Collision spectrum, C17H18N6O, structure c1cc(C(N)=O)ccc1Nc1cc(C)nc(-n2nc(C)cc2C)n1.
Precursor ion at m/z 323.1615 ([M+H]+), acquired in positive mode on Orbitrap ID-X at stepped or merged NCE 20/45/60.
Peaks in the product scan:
97.0759 9
155.0603 4
169.0397 6
182.0715 3
184.0870 5
210.0662 49
227.0927 18
306.1349 15
323.1614 100
